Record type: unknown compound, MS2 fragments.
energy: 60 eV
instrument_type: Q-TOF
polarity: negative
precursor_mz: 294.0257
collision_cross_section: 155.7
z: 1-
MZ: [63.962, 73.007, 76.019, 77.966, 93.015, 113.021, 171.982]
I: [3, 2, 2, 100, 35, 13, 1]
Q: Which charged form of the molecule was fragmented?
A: [M-H]-
Q: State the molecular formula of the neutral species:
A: C10H11F2NO5S
Q: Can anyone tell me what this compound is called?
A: 3-(2,6-difluorobenzenesulfonamido)-2-hydroxy-2-methylpropanoic acid
Q: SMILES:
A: CC(O)(CNS(=O)(=O)c1c(F)cccc1F)C(=O)O
